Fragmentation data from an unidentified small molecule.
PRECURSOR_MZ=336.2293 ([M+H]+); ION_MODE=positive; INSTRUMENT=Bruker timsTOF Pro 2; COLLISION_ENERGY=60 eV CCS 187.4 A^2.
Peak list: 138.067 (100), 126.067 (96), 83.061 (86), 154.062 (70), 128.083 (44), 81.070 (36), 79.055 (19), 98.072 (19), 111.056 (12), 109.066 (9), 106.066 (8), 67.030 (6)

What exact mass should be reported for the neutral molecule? 335.2209. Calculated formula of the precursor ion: C18H30N3O3+. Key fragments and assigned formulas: 138.067 C6H8N3O+; 126.067 C5H8N3O+; 83.061 C4H7N2+. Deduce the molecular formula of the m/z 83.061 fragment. C4H7N2+. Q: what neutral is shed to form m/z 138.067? C12H22O2. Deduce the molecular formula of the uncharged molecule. C18H29N3O3. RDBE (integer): 6. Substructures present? amide; alcohol; pyrazole. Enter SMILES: Cc1c(NC(=O)C(C)(O)C2CCC2)c(=O)n(C2CCCCC2)n1C. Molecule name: 2-cyclobutyl-N-(2-cyclohexyl-1,5-dimethyl-3-oxo-2,3-dihydro-1H-pyrazol-4-yl)-2-hydroxypropanamide.
